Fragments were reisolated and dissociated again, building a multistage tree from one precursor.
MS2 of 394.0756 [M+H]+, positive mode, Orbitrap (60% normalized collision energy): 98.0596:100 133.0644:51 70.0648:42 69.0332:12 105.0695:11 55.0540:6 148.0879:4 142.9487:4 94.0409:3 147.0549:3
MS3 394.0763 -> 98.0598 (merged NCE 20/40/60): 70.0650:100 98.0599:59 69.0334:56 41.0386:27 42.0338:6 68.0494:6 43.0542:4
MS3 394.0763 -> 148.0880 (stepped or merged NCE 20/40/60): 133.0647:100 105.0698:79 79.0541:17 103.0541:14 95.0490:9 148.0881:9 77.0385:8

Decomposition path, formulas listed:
C17H21BrN3O3+ -(C12H13BrN2O2)-> C5H8NO+
C17H21BrN3O3+ -(C7H9BrN3O2)-> C10H12O+
Question: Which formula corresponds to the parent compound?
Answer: C17H20BrN3O3
Question: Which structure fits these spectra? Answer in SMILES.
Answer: CC(C)C(Oc1ccc(Br)cc1)c1noc(CN2CCCC2=O)n1
